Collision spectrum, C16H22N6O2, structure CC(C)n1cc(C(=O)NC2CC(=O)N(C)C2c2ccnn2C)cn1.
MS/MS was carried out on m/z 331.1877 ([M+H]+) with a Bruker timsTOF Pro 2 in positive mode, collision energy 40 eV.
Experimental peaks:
peak_mz,INTENSITY
95.0244,100
178.0982,57
137.0716,55
150.1034,12
121.0767,9
119.0611,5
112.0512,4
96.0449,4
